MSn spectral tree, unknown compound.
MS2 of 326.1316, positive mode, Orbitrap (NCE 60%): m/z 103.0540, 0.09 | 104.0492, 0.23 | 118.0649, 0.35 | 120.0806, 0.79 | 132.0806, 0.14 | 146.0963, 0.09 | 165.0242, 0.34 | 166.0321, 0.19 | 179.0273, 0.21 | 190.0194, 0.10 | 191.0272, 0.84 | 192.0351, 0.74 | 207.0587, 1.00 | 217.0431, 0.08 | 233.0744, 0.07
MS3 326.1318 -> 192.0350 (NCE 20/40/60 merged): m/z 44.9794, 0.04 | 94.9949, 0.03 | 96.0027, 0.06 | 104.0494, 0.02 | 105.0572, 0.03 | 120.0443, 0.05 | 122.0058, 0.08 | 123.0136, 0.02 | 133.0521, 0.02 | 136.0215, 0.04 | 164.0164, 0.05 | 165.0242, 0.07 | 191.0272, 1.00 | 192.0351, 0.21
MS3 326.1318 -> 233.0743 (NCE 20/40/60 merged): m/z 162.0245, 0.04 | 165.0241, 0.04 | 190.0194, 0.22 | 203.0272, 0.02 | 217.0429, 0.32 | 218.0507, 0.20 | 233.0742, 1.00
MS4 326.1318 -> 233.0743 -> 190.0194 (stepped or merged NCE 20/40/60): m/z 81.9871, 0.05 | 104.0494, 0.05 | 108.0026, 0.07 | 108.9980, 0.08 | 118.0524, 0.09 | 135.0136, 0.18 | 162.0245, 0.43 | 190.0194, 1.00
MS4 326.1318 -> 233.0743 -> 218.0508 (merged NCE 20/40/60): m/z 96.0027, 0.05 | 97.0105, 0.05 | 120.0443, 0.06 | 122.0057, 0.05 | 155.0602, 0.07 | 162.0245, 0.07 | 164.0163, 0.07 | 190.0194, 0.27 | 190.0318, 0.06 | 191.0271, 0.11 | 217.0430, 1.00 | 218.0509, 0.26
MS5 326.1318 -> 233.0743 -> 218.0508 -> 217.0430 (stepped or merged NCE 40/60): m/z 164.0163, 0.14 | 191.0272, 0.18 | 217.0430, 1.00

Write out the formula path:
C18H20N3OS+ -(C9H12N)-> C9H8N2OS+
C18H20N3OS+ -(C6H7N)-> C12H13N2OS+ -(C3H7)-> C9H6N2OS+
C18H20N3OS+ -(C6H7N)-> C12H13N2OS+ -(CH3)-> C11H10N2OS+ -(H)-> C11H9N2OS+
ADDUCT: [M+H]+
FORMULA: C18H19N3OS
SMILES: COc1cccc2sc(N3CCN(c4ccccc4)CC3)nc12
